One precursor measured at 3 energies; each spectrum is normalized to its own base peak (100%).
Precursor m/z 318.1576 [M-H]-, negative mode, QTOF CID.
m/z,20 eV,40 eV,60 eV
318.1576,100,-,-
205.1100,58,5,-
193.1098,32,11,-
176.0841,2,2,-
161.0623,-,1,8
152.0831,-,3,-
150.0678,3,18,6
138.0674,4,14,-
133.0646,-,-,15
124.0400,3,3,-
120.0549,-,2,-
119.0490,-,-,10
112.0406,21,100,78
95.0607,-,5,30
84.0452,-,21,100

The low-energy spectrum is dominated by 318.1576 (C15H20N5O3-), the high-energy spectrum by 84.0452 (C4H6NO-).
Top-ranked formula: C15H21N5O3. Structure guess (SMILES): CNC(=O)C1CC(=O)N(C2CN(C(=O)c3nc(C)[nH]c3C)C2)C1.
